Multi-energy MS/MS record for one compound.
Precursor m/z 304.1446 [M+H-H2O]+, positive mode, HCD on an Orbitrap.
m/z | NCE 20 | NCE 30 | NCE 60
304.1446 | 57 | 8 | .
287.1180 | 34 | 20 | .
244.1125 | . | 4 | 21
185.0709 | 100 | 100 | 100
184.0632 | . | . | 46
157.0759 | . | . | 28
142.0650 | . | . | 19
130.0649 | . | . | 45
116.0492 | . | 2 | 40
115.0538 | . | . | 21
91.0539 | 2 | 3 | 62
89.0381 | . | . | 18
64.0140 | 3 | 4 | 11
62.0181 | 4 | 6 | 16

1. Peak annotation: 287.1180 C19H15N2O+; 185.0709 C11H9N2O+; 184.0632 C11H8N2O+; 157.0759 C10H9N2+; 130.0649 C9H8N+; 116.0492 C8H6N+; 115.0538 C9H7+; 91.0539 C7H7+
2. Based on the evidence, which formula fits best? C19H19N3O2
3. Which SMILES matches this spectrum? O(c1cccc(CNCC(O)c2ccccc2)c1)c1ncccn1
4. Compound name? 1-phenyl-2-{[3-(2-pyrimidinyloxy)benzyl]amino}ethanol
